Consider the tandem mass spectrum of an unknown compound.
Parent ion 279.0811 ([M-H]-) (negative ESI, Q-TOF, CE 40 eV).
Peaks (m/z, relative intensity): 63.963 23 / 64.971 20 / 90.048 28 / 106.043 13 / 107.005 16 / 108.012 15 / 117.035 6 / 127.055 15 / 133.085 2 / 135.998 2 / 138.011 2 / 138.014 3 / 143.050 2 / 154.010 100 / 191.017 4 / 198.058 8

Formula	C13H16N2O3S
Smiles	C#CCNC(=O)Cc1ccc(S(=O)(=O)NCC)cc1
Name	2-[4-(ethylsulfamoyl)phenyl]-N-(prop-2-yn-1-yl)acetamide
